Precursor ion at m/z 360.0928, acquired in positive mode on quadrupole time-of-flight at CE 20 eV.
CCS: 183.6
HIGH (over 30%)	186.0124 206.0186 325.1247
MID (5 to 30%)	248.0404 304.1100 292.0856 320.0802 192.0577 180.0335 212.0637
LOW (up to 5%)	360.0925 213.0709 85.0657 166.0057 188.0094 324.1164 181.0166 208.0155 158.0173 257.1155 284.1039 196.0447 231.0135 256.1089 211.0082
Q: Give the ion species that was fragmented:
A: [M+H]+
Q: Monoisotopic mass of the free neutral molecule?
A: 359.0848
Q: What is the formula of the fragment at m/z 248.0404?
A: C9H9ClF2N3O+
Q: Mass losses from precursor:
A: Cl (a chlorine radical) to 325.1247
Q: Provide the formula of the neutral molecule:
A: C15H16ClF2N3O3
Q: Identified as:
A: 4-chloro-2-(difluoromethoxy)-N-{[5-(oxan-4-yl)-1,2,4-oxadiazol-3-yl]methyl}aniline
Q: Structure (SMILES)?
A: FC(F)Oc1cc(Cl)ccc1NCc1noc(C2CCOCC2)n1
